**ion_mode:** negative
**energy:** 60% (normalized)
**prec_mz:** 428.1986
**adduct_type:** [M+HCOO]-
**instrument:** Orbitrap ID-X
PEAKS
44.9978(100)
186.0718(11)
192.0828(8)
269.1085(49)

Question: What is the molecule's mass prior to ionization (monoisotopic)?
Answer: 383.2009
Question: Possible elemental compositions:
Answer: C19H30ClF4N (+0.3 ppm), C17H27ClFN7 (+0.9 ppm), C14H27F6N3O2 (-0.9 ppm), C22H26FN3O2 (-1.3 ppm), C17H29N5O3S (+3.4 ppm); 27 CHNOPSFCl formulas within 5 ppm
Question: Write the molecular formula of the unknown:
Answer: C22H26FN3O2
Question: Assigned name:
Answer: Losmapimod
Question: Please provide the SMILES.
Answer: Cc1c(F)cc(C(=O)NC2CC2)cc1-c1ccc(C(=O)NCC(C)(C)C)cn1
